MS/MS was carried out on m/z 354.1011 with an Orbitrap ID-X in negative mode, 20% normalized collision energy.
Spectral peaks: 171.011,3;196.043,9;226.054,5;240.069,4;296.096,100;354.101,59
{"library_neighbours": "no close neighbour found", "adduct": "[M-H]-", "neutral_mass": "355.1090", "candidate_formulas": "C9H16ClF2N9O2 (+0.1 ppm), C16H21NO6S (-1.6 ppm), C13H23Cl2F4NO (-2.6 ppm), C12H15ClFN9O (+3.3 ppm); 39 CHNOPSFCl formulas within 5 ppm", "formula": "C16H21NO6S", "precursor_ion": "C16H20NO6S-", "smiles": "COc1cc(C(=O)O)ccc1S(=O)(=O)N(CC1CCOC1)C1CC1"}
